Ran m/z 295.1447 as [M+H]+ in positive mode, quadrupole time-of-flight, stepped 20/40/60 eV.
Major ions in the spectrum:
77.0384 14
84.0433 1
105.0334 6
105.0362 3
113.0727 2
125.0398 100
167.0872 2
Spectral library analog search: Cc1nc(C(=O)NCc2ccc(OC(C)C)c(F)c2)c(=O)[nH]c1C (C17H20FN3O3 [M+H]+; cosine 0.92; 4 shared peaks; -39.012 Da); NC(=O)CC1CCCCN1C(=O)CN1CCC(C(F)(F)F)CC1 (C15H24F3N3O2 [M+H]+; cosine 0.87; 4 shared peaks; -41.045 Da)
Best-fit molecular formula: C15H19FN2O3
What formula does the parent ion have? C15H20FN2O3+
Top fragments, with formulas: 125.0398 C7H6FO+; 105.0334 C7H5O+; 77.0384 C6H5+
Annotated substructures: amide, lactam, benzene ring, aryl fluoride
Identify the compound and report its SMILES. CC(C)Oc1ccc(CNC(=O)C2CCC(=O)N2)cc1F
